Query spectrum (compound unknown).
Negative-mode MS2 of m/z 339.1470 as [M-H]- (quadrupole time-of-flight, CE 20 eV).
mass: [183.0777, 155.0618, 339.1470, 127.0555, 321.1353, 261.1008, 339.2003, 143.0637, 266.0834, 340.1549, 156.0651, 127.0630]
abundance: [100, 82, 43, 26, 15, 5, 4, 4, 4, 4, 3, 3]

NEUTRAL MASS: 340.1535
PRECURSOR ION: C18H19N4O3-
FRAGMENTS: 321.1353 C18H17N4O2-, 261.1008 C12H13N4O3-, 183.0777 C8H11N2O3-, 155.0618 C10H7N2-
NEUTRAL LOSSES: H2O (water) to 321.1353, C6H6 (benzene) to 261.1008
FORMULA: C18H20N4O3
RDBE: 11
GROUPS: amide, methoxy, benzene ring, pyrrolidine
SMILES: COCC1(C(N)=O)CCCN1C(=O)c1cnnc(-c2ccccc2)c1
